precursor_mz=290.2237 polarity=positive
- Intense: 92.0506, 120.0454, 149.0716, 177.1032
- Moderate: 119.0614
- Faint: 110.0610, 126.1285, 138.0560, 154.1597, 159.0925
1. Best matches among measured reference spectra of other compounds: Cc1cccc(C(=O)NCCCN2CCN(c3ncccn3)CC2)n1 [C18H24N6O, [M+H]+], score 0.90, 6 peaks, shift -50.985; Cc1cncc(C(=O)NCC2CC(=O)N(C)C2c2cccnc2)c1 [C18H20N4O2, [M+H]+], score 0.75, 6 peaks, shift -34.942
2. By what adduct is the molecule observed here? [M+H]+
3. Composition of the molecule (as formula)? C17H27N3O
4. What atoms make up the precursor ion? C17H28N3O+
5. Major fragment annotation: 177.1032 C10H13N2O+; 149.0716 C8H9N2O+; 120.0454 C7H6NO+; 119.0614 C7H7N2+; 92.0506 C6H6N+
6. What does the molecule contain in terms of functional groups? amide; tertiary amine; pyridine; piperidine
7. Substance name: N-[3-(3,5-dimethylpiperidin-1-yl)propyl]-6-methylpyridine-2-carboxamide
8. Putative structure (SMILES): CC1CC(C)CN(CCCNC(=O)c2cccc(C)n2)C1
9. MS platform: Bruker timsTOF Pro 2
10. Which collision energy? 40 eV
11. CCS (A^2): 172.6
